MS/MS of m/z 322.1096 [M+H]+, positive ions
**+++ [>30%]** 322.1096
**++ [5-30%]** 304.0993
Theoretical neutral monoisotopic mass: 321.1026
Formulas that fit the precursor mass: C17H12FN5O (-0.8 ppm), C11H20ClN5O2S (-0.9 ppm), C16H19NO4S (-3.6 ppm), C12H21ClN3O3P (+4.4 ppm), C12H15N7O2S (+4.8 ppm); 27 CHNOPSFCl formulas within 5 ppm
Candidate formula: C17H12FN5O
Report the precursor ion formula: C17H13FN5O+
Assign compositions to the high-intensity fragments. 304.0993 C17H11FN5+
Putative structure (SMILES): Cc1nc(NC(=O)c2ccc(C#N)cc2F)nn1-c1ccccc1
Which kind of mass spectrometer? Orbitrap ID-X
Which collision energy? NCE 20%
